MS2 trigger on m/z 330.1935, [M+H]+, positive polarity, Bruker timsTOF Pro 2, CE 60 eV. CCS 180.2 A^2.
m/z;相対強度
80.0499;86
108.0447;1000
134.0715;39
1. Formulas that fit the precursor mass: C17H23N5O2 (+3.2 ppm), C11H25F2N5O4 (-3.8 ppm), C9H27N7O4S (+5.2 ppm), C12H21F2N9 (-7.8 ppm); 25 CHNOPSFCl formulas within 10 ppm
2. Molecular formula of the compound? C17H23N5O2
3. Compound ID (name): N-{[(2S,4S)-4-methoxy-1-(6-methylpyrimidin-4-yl)pyrrolidin-2-yl]methyl}-1-methyl-1H-pyrrole-3-carboxamide
4. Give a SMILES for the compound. COC1CC(CNC(=O)c2ccn(C)c2)N(c2cc(C)ncn2)C1
